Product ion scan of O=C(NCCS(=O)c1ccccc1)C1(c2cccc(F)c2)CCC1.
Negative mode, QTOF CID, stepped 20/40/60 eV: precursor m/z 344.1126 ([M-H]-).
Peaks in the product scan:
30-100%: 125.006 [C6H5OS-]
5-30%: 93.035 [C6H5O-]	123.999 [C6H4OS-]
0-5%: 97.012	149.077 [C10H10F-]
